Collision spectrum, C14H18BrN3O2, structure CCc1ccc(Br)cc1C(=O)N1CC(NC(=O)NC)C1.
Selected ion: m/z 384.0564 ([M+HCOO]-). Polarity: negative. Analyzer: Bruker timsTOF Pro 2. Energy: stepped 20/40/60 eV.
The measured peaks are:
78.918/45
97.039/2
281.029/88
338.051/100
Ion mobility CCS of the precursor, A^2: 195.8
